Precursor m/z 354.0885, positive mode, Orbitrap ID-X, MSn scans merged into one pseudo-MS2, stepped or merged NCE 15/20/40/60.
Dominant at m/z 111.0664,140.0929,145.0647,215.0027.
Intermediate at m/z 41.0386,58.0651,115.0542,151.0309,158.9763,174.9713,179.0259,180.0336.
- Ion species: [M+H]+
- From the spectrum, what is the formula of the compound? C15H17Cl2N5O
- What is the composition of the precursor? C15H18Cl2N5O+
- Which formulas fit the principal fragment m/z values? 215.0027 C10H9Cl2O+; 145.0647 C10H9O+; 140.0929 C5H10N5+; 111.0664 C4H7N4+; 41.0386 C3H5+
- What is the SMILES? Clc1ccc2c(c1Cl)OCCCC2NCc1nnnn1C1CC1
